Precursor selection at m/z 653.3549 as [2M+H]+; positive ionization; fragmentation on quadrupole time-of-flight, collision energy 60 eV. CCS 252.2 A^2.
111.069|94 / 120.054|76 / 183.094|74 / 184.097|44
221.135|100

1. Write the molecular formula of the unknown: C18H22N4O2
2. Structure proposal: CC(NC(=O)N1CCOCC1C)c1ccc(-c2cncnc2)cc1
